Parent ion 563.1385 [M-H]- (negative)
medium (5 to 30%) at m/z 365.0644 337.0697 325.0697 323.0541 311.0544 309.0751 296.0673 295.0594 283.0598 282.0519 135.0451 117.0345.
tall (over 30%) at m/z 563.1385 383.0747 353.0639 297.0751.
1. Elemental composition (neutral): C26H28O14
2. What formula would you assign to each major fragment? 383.0747 C20H15O8-; 353.0639 C19H13O7-; 297.0751 C17H13O5-
3. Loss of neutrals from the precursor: C6H12O6 (a hexose) to 383.0747
4. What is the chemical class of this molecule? Phenylpropanoids and polyketides > Flavonoids > Flavonoid glycosides
5. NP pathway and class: Shikimates and Phenylpropanoids; Flavonoids
6. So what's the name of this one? Corymboside
7. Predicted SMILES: Oc1c(C2OCC(O)C(O)C2O)c(O)c2c(=O)cc(-c3ccc(O)cc3)oc2c1C1OC(CO)C(O)C(O)C1O
8. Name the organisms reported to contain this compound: Passiflora incarnata, Vicia faba, among others
9. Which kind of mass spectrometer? Orbitrap ID-X, MSn scans merged into one pseudo-MS2
10. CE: stepped or merged NCE 20/40/45/60
